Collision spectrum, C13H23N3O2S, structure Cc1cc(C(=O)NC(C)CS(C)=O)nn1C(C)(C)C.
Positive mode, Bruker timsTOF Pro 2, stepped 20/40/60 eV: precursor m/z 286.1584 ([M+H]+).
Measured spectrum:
mz = [104.053, 105.037, 108.056, 109.040, 164.082, 165.103, 166.098, 195.059, 212.086, 222.161, 230.097, 268.148, 286.159]
intensity = [0.09, 0.03, 0.96, 0.78, 0.09, 0.07, 1.00, 0.03, 0.20, 0.34, 0.16, 0.04, 0.07]
label = ["C4H10NS+", "C4H9OS+", "C5H6N3+", "C5H5N2O+", "C8H10N3O+", "C9H13N2O+", "C8H12N3O+", "", "C9H14N3OS+", "C12H20N3O+", "C9H16N3O2S+", "C13H22N3OS+", "C13H24N3O2S+"]
Ion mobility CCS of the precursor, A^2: 168.2
